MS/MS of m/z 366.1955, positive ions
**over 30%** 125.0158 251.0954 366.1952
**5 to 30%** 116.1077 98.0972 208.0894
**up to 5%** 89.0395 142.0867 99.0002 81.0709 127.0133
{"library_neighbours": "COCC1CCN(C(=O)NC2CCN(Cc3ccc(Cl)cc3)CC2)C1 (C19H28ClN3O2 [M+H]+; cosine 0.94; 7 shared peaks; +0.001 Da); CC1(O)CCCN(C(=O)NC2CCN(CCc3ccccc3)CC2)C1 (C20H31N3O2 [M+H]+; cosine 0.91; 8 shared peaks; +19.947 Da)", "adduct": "[M+H]+", "formula": "C19H28ClN3O2", "groups": "alcohol; tertiary amine; urea; benzene ring; piperidine; pyrrolidine; aryl chloride", "name": "N-{1-[(4-chlorophenyl)methyl]piperidin-4-yl}-3-(1-hydroxyethyl)pyrrolidine-1-carboxamide", "smiles": "CC(O)C1CCN(C(=O)NC2CCN(Cc3ccc(Cl)cc3)CC2)C1", "instrument": "Bruker timsTOF Pro 2", "collision_energy": "stepped 20/40/60 eV"}
